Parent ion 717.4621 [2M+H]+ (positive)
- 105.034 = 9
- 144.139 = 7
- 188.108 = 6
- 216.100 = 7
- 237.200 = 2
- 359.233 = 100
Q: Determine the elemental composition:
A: C21H30N2O3
Q: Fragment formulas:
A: 359.233 C21H31N2O3+; 216.100 C13H14NO2+; 188.108 C12H14NO+; 144.139 C8H18NO+; 105.034 C7H5O+
Q: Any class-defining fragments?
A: 105.034 = benzoyl
Q: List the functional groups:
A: amide, alcohol, benzene ring, piperidine
Q: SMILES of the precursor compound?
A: O=C(c1ccccc1)N1CCC(C(=O)N2CCC(CCCO)CC2)CC1
Q: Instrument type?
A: Bruker timsTOF Pro 2
Q: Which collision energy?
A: stepped 20/40/60 eV
